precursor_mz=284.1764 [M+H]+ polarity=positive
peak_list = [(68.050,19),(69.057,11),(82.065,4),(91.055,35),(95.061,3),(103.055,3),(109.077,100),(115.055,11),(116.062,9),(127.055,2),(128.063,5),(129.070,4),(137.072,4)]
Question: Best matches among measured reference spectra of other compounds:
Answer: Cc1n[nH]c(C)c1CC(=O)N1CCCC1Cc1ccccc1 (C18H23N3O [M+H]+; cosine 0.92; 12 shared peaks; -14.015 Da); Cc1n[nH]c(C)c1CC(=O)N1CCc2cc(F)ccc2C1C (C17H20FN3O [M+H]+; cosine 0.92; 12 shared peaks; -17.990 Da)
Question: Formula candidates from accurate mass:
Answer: C9H23ClFN7 (+1.3 ppm), C17H21N3O (+2.3 ppm), C7H19F2N9O (+3.7 ppm), C11H23F2N3O3 (-5.7 ppm), C10H18FN9 (+7.8 ppm); 14 CHNOPSFCl formulas within 10 ppm
Question: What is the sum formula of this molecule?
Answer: C17H21N3O
Question: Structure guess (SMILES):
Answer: Cc1n[nH]c(C)c1CC(=O)N1CCC1Cc1ccccc1
Question: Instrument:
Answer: Bruker timsTOF Pro 2
Question: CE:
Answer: 60 eV
Question: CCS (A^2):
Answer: 171.9
